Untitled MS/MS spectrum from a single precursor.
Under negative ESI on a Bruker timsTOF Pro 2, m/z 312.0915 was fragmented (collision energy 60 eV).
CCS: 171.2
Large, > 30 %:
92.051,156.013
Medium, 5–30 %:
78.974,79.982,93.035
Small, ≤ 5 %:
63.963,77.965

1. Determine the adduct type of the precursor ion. [M-H]-
2. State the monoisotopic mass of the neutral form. 313.0984
3. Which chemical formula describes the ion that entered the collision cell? C14H18NO5S-
4. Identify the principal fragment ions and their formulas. 156.013 C6H6NO2S-; 93.035 C6H5O-; 92.051 C6H6N-; 79.982 H2NO2S-; 78.974 HNO2S-
5. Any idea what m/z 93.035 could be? C6H5O-
6. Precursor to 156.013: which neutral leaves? C8H12O3
7. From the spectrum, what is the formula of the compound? C14H19NO5S
8. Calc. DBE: 6
9. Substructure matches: carboxylic acid, sulfonamide, benzene ring
10. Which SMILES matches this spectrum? C1COCCC1C(CNS(=O)(=O)c1ccccc1)C(=O)O
